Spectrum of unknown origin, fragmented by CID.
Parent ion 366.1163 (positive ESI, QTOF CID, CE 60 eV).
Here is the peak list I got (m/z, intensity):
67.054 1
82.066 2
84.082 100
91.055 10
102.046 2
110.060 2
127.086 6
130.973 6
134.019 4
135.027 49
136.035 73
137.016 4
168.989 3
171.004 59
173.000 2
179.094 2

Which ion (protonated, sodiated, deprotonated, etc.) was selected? [M+H]+
What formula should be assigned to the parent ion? C16H21ClN5OS+
What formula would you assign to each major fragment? 171.004 C8H8ClS+, 136.035 C8H8S+, 135.027 C8H7S+, 127.086 C6H11N2O+, 84.082 C5H10N+
The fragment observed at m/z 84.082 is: C5H10N+
The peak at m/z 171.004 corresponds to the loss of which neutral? C8H13N5O
Notable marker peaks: 84.082 = tetrahydropyridinium (piperidine type)
Neutral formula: C16H20ClN5OS
SMILES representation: O=C(NC1CCCc2sc(Cl)cc21)N1CCCC(n2cncn2)C1
